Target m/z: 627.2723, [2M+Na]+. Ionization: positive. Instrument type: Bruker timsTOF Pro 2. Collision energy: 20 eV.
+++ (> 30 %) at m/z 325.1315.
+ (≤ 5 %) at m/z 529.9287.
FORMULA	C12H22N4O3S
